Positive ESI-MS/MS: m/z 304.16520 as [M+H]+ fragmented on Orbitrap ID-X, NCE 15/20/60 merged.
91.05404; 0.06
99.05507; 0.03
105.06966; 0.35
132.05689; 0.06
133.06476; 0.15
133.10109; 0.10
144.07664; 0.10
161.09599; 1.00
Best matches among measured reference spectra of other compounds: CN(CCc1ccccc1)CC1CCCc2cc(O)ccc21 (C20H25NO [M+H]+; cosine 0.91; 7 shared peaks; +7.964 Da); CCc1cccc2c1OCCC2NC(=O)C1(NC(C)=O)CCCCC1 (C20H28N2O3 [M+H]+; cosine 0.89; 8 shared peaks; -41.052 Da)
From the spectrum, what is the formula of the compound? C16H21N3O3
Exercise: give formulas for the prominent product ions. 161.09599 C11H13O+; 144.07664 C5H10N3O2+; 133.10109 C10H13+; 133.06476 C9H9O+; 132.05689 C9H8O+; 105.06966 C8H9+; 91.05404 C7H7+
What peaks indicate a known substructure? 91.05404 = benzyl/tropylium
Predicted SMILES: CCc1cccc2c1OCCC2NC(=O)N1CCNC(=O)C1
